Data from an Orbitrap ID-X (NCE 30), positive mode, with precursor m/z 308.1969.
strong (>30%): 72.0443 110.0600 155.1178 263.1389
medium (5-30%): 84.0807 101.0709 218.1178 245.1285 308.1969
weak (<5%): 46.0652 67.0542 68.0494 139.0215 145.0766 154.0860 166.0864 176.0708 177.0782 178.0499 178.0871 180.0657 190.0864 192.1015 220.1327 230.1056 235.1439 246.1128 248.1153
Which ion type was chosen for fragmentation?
[M+H]+
Theoretical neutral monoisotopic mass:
307.1896
Formula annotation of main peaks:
263.1389 C14H19N2O3+, 218.1178 C13H16NO2+, 155.1178 C8H15N2O+, 110.0600 C6H8NO+, 72.0443 C3H6NO+
Which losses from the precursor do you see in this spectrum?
C2H7N (dimethylamine or ethylamine) to 263.1389
Predicted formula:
C16H25N3O3
What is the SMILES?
COc1cc(NC2CCCN(C(=O)N(C)C)C2)cc(OC)c1
